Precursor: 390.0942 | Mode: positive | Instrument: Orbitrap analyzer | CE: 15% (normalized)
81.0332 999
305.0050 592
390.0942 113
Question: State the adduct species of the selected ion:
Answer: [M+H]+
Question: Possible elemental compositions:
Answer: C18H19N3O3S2 (+0.4 ppm), C10H20F5N3O3S2 (+0.8 ppm), C15H17F6NO2S (-3.8 ppm), C16H24NO4PS2 (-3.9 ppm), C23H16FNO2S (-4.3 ppm); 81 CHNOPSFCl formulas within 5 ppm
Question: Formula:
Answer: C18H19N3O3S2
Question: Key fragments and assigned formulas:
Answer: 305.0050 C13H9N2O3S2+; 81.0332 C5H5O+
Question: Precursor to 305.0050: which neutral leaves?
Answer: C5H11N
Question: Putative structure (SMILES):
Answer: O=C(CSc1nc2ccsc2c(=O)n1Cc1ccco1)NC1CCCC1
